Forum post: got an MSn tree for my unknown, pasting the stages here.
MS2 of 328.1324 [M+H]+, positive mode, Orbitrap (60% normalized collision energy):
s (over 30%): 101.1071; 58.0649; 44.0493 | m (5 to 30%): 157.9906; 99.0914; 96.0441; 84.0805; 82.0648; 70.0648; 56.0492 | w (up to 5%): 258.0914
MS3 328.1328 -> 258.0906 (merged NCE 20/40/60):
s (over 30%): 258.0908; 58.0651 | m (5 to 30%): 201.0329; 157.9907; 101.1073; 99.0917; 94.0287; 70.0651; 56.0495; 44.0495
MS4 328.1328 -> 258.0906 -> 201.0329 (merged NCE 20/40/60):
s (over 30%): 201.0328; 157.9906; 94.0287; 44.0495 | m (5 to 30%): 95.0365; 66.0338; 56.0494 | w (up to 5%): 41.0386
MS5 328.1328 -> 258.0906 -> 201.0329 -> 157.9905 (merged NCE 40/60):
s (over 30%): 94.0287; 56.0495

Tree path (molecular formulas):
C14H22N3O4S+ -(C4H6O)-> C10H16N3O3S+ -(C3H7N)-> C7H9N2O3S+ -(C2H5N)-> C5H4NO3S+
1. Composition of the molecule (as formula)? C14H21N3O4S
2. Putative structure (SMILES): CCOc1ccncc1S(=O)(=O)N1CCCN(C(C)=O)CC1
